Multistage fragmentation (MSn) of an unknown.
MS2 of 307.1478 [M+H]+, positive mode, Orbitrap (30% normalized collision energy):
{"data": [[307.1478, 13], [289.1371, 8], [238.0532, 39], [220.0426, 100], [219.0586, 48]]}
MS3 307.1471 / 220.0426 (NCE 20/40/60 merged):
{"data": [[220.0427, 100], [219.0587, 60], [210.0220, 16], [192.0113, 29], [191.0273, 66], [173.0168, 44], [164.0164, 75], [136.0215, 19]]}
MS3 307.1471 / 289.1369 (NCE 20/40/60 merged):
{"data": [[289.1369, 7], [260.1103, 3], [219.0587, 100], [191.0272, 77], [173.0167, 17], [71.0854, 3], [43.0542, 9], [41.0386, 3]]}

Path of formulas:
C16H23N2O2S+, minus C5H13N gives C11H10NO2S+
C16H23N2O2S+, minus H2O gives C16H21N2OS+
formula: C16H22N2O2S
smiles: CCn1ccc2sc(C)c(C(=O)NCCC(C)C)c2c1=O
